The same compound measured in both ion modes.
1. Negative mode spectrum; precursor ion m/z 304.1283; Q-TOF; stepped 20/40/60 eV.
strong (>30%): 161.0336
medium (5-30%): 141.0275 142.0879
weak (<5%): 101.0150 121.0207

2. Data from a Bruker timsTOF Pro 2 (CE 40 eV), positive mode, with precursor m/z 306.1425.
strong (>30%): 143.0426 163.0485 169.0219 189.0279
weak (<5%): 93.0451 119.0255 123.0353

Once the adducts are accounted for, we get 305.1356 from 304.1283 as [M-H]-; 305.1352 from 306.1425 as [M+H]+.
Formula: C13H18F3N3O2
Fragments: from the [M+H]+ precursor, 189.0279 C7H4F3N2O+; 163.0485 C6H6F3N2+
Smiles: CC(C)(C)C(CO)NC(=O)Nc1ccc(C(F)(F)F)nc1
